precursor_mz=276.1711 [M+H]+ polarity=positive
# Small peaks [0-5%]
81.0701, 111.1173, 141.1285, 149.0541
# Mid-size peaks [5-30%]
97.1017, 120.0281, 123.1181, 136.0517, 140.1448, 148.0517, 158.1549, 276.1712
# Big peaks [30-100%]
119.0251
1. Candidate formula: C15H21N3O2
2. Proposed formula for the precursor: C15H22N3O2+
3. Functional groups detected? amide; nitrile
4. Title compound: N-{[(2S,3R)-2-tert-butyloxolan-3-yl]methyl}-5-cyano-1H-pyrrole-3-carboxamide
5. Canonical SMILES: CC(C)(C)C1OCCC1CNC(=O)c1c[nH]c(C#N)c1
6. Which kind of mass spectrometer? Bruker timsTOF Pro 2
7. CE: 20 eV
8. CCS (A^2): 169.9
